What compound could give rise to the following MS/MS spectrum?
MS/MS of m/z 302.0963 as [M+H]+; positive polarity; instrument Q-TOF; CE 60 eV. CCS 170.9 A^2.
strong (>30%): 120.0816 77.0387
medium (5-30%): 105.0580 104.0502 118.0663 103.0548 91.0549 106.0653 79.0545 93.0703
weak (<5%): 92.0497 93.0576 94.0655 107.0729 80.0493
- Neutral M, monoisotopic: 301.0885
- Determine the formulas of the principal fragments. 120.0816 C8H10N+, 105.0580 C7H7N+, 77.0387 C6H5+
- Give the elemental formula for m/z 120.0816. C8H10N+
- What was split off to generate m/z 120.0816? C7H6N2O2S
- Composition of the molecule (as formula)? C15H15N3O2S
- rdbe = 10
- SMILES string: CN(CC1=Nc2ccccc2S(=O)(=O)N1)c1ccccc1
